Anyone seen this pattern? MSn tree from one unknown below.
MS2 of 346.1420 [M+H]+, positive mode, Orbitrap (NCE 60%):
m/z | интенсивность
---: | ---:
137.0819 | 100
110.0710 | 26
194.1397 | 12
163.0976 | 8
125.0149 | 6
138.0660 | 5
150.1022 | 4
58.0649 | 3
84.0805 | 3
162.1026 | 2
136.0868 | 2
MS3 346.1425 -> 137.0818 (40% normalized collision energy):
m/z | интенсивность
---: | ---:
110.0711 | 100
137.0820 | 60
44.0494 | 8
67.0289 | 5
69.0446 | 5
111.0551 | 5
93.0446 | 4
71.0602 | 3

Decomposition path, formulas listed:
C17H21ClN5O+ -(C11H12ClNO)-> C6H9N4+
formula	C17H20ClN5O
smiles	N(C(=O)Cc1ccc(Cl)cc1)c1cc(N2CCN(C)CC2)ncn1
